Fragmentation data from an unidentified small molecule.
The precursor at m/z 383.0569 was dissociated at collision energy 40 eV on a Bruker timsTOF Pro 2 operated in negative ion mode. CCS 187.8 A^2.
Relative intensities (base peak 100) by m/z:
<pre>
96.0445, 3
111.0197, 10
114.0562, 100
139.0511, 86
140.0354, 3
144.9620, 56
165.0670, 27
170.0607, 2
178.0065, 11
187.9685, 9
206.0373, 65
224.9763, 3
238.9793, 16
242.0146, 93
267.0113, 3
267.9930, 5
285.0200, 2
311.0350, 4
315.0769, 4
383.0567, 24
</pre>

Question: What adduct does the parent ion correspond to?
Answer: [M-H]-
Question: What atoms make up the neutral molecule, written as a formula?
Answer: C17H18Cl2N2O4
Question: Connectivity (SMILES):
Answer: O=C(NCC1(C(=O)O)CC1)C1CCCN1C(=O)c1cc(Cl)cc(Cl)c1
